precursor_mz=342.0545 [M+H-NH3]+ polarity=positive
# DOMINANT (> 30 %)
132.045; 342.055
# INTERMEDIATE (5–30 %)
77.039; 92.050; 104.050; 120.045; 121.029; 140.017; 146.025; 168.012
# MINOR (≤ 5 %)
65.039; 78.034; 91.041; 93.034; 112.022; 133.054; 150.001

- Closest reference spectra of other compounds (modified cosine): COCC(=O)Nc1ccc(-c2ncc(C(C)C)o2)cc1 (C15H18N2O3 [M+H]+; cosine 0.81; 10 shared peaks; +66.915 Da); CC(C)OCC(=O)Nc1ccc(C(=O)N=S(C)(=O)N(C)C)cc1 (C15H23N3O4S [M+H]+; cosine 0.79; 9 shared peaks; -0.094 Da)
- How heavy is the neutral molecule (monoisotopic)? 358.0736
- Formula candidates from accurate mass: C16H14N4O4S (+0.5 ppm), C8H18F3N2O8P (-4.2 ppm), C9H16F6N4S2 (+4.8 ppm), C10H16ClF5N2O4 (+5.3 ppm), C13H24Cl2N2OS2 (+8.6 ppm); 132 CHNOPSFCl formulas within 10 ppm
- What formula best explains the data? C16H14N4O4S
- Which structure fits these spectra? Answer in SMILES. NC(=O)c1ccc(NC(=O)CN2C=Nc3ccccc3S2(=O)=O)cc1
- MS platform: Bruker timsTOF Pro 2
- Energy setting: stepped 20/40/60 eV
- CCS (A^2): 173.9
